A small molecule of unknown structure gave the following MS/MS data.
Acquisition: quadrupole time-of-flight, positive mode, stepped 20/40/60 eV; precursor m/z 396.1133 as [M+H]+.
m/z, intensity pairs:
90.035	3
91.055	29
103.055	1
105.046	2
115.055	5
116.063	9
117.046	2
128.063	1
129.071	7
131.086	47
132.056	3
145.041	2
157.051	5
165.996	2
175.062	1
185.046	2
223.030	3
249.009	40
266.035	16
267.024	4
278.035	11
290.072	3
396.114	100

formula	C19H17N5O3S
smiles	C1CCN(C(=O)c2nc3n(n2)-c2ccccc2S(=O)(=O)N3)C1c1ccccc1
